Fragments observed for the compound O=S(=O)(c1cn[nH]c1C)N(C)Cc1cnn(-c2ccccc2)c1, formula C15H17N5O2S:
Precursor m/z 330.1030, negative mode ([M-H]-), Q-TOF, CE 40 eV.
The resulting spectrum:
# mz	height
80.0375	58
81.0457	6
96.0328	28
143.9998	100
174.0312	2
